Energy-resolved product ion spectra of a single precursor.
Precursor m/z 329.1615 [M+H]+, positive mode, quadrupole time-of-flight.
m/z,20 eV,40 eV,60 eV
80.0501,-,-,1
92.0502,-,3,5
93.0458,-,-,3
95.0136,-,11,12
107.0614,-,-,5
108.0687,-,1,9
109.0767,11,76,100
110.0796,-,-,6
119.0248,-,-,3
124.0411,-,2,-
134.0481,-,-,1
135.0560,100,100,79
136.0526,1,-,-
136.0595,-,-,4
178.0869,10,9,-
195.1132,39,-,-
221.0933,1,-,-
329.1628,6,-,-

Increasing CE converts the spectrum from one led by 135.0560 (C7H7N2O+) to one led by 109.0767 (C6H9N2+).
- Proposed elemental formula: C17H20N4O3
- Molecular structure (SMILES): C1CN(C(=O)c2ccco2)CCC1NC(=O)Nc1ccncc1C
